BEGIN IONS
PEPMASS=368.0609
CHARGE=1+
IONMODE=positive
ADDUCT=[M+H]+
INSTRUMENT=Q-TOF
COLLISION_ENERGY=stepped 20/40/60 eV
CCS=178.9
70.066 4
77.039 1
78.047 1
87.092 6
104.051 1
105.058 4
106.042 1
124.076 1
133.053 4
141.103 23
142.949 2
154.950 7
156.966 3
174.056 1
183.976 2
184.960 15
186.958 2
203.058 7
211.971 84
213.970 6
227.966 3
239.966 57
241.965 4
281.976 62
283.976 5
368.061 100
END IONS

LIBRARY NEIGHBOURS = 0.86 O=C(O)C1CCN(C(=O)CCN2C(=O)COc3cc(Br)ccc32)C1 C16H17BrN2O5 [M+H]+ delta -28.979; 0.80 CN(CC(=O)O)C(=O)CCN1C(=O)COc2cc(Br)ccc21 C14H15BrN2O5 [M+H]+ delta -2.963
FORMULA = C15H18BrN3O3
DIAGNOSTIC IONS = 70.066 = pyrrolinium (proline/pyrrolidine immonium)
SMILES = NC1CCN(C(=O)CCN2C(=O)COc3cc(Br)ccc32)C1
